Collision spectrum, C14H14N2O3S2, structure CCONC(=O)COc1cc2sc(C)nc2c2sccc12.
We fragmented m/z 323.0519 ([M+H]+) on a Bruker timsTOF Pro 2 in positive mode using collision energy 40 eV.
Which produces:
abundant (30-100%):
206.0096 [C10H8NS2+] / 220.9968 [C10H7NOS2+] / 234.0048 [C11H8NOS2+]
less abundant (5-30%):
151.9756 / 164.9832 / 205.0021 [C10H7NS2+] / 247.0006 [C11H7N2OS2+]
low abundance (0-5%):
205.9733 [C9H4NOS2+] / 219.9888 [C10H6NOS2+] / 231.0051 [C11H7N2S2+]
